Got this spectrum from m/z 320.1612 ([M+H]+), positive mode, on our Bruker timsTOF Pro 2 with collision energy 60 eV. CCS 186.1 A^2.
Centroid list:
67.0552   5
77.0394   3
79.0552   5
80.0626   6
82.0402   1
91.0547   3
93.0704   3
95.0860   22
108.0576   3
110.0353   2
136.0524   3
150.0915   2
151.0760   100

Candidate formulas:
C9H21N9O2S (+0.1 ppm), C16H21N3O4 (+2.2 ppm), C9H18FN9O3 (+7.1 ppm), C7H20F3N9S (+7.8 ppm); 31 CHNOPSFCl formulas within 10 ppm
Composition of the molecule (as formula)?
C16H21N3O4
Q: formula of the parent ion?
C16H22N3O4+
Q: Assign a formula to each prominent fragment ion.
151.0760 C9H11O2+; 108.0576 C5H6N3+; 95.0860 C7H11+; 80.0626 C6H8+; 79.0552 C6H7+; 77.0394 C6H5+; 67.0552 C5H7+
Elucidated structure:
CCc1cc(C(=O)Nc2cnn(C(C)(C)C(=O)O)c2)oc1CC
What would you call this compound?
2-[4-(4,5-diethylfuran-2-amido)-1H-pyrazol-1-yl]-2-methylpropanoic acid
